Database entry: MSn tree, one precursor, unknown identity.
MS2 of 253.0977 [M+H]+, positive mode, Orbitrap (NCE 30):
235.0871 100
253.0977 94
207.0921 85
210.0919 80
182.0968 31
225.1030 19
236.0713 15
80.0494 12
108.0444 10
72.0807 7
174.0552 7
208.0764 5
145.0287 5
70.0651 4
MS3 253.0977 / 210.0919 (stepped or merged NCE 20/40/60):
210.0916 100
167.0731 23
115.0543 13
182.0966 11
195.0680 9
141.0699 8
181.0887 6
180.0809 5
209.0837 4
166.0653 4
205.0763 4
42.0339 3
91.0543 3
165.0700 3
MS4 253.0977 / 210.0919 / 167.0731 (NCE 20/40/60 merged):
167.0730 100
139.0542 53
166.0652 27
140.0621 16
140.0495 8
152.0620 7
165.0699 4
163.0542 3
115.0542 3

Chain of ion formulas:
C15H13N2O2+, minus CHNO gives C14H12NO+, minus C2H3O gives C12H9N+
formula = C15H12N2O2
smiles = Cn1cccc1C=C1C(=O)NC(=O)c2ccccc21
